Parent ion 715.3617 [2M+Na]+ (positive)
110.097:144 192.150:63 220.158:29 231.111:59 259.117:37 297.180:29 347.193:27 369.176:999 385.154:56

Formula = C15H22N8O2
Fragments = 369.176 C15H22N8NaO2+, 259.117 C11H16N4NaO2+, 110.097 C7H12N+
Smiles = COC(=O)c1cn(C2CCCN(C(C)c3nnnn3C3CC3)C2)nn1
Name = methyl 1-{1-[1-(1-cyclopropyl-1H-1,2,3,4-tetrazol-5-yl)ethyl]piperidin-3-yl}-1H-1,2,3-triazole-4-carboxylate
Instrument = Bruker timsTOF Pro 2
Collision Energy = stepped 20/40/60 eV
Ccs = 239.7
